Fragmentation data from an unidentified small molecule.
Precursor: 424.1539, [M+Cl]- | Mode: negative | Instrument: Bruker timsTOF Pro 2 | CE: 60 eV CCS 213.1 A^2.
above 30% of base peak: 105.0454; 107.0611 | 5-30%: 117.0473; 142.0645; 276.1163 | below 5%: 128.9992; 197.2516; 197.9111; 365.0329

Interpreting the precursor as [M+Cl]- gives M = 424.1539 - 34.9694, i.e. 389.1845 Da.
75 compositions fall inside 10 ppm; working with C22H23N5O2 (-1.7 ppm; RDBE 14).
Assigned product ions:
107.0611 C6H7N2-, loss of C16H16ClN3O2
105.0454 C6H5N2-, loss of C16H18ClN3O2
Compound: CC1C(NC(=O)C2CC2c2c[nH]cn2)CCN1C(=O)c1cncc2ccccc12; Formula: C22H23N5O2
